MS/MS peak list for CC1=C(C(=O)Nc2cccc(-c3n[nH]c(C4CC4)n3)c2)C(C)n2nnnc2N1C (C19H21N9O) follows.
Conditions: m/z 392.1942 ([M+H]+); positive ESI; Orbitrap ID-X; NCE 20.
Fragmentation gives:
**30-100%** 138.103, 156.077, 364.188
**5-30%** 112.087, 136.087, 138.066, 164.082, 227.093, 253.107, 265.108, 296.151
